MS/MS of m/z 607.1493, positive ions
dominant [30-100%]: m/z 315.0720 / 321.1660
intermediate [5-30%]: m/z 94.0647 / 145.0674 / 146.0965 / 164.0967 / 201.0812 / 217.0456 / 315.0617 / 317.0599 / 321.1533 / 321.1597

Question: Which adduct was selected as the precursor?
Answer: [2M+Na]+
Question: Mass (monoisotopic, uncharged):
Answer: 292.0794
Question: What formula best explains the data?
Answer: C13H13FN4OS
Question: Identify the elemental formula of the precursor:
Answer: C26H26F2N8NaO2S2+
Question: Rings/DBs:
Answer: 9
Question: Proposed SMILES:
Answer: CN1CCCN(C(=O)c2csnn2)c2cc(F)ccc21
Question: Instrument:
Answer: Bruker timsTOF Pro 2
Question: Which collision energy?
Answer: 60 eV
Question: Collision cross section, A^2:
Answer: 242.7
